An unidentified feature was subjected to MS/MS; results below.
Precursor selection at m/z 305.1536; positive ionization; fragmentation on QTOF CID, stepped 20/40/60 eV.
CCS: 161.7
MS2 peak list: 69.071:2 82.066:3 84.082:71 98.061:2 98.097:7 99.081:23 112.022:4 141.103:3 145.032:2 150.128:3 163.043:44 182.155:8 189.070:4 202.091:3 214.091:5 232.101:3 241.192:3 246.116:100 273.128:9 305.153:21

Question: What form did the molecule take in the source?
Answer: [M+H]+
Question: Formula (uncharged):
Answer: C13H24N2O4S
Question: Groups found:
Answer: amide; methoxy; sulfonamide; piperidine
Question: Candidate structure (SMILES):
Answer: CNC(=O)C1CCCCN1S(=O)(=O)C1(CCOC)CC1
